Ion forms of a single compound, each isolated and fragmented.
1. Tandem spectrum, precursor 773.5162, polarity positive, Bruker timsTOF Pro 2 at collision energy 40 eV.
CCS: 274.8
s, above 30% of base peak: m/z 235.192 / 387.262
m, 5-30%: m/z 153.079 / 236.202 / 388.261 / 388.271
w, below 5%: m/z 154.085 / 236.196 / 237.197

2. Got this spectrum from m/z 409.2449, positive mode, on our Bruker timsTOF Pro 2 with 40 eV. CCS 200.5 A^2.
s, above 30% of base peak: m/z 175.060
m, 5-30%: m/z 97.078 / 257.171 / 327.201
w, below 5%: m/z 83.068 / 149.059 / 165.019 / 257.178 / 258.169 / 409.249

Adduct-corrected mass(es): 386.2545 from 773.5162 as [2M+H]+; 386.2557 from 409.2449 as [M+Na]+.
Question: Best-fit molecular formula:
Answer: C19H30N8O
Question: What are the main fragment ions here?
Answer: from the [M+Na]+ precursor, 327.201 C14H24N8Na+; 258.169 C12H21N5Na+; 175.060 C6H8N4NaO+
Question: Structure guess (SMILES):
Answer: CC(NC(=O)N1CCCC(c2n[nH]c(C3CCCCC3)n2)C1)c1nncn1C
